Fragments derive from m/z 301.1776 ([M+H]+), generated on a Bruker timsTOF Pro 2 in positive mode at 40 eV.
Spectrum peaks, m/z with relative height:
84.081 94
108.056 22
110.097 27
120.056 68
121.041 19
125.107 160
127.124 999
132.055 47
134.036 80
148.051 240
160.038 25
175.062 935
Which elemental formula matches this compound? C15H20N6O. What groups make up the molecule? amide; tertiary amine; piperazine; pyrrolidine; pyrazole. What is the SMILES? Cn1cc(-c2n[nH]cc2C(=O)N2CCN3CCCC3C2)cn1.
